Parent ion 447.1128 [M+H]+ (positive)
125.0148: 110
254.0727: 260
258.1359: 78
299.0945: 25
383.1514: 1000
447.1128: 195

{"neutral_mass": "446.1067", "formula": "C22H23ClN2O4S", "smiles": "O=C(Cn1cc(S(=O)(=O)Cc2ccccc2Cl)c2ccccc21)NCC1CCCO1", "instrument": "Orbitrap ID-X", "collision_energy": "NCE 15%"}
